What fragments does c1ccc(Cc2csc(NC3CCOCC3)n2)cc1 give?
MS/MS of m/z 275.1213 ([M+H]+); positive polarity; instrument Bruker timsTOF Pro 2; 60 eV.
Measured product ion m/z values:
HIGH, >30%:
70.9946, 113.0169 [C4H5N2S+], 91.0543 [C7H7+], 125.0170 [C5H5N2S+]
MID, 5-30%:
86.0054 [C3H4NS+], 69.0446, 98.0065 [C4H4NS+], 115.0544, 139.0323 [C6H7N2S+]
LOW, <5%:
65.0376 [C5H5+], 130.0653, 128.0622, 67.0540 [C5H7+]
